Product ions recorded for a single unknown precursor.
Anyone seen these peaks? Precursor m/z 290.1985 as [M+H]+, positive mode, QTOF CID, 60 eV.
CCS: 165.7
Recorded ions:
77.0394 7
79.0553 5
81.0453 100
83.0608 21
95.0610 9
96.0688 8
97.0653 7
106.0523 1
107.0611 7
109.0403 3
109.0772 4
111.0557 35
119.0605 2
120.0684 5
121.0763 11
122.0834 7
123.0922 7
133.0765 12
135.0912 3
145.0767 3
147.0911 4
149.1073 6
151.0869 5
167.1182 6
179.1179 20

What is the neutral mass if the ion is [M+H]+? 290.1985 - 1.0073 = 289.1912 Da.
Entry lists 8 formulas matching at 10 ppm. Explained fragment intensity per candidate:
C12H24FN5O2 -0.6 ppm, 74%
C13H28N3O2P -2.4 ppm, 72%
C15H23N5O +3.3 ppm, 100%
Fragment-based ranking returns C15H23N5O; error = +3.3 ppm, RDBE = 7.
Product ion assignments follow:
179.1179 C10H15N2O+, loss of C5H9N3
133.0765 C8H9N2+, loss of C7H15N3O
111.0557 C5H7N2O+, loss of C10H17N3
83.0608 C4H7N2+, loss of C11H17N3O
81.0453 C4H5N2+, loss of C11H19N3O
Fragmentation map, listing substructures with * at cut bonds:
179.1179 *CC1CCCOC1c1nccn1C
111.0557 *OC(*)c1nccn1C
Verdict: c1cn(C)c(C2OCCCC2CN(C)Cc2cc[nH]n2)n1 (formula C15H23N5O).
Without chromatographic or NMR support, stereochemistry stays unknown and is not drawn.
